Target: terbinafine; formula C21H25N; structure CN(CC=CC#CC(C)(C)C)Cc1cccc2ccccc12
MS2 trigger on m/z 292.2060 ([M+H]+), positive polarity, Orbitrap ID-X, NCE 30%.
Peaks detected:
mz,intensity,formula
141.0697,999,C11H9+
105.0696,23,C8H9+
93.0696,126,C7H9+
91.0540,20,C7H7+
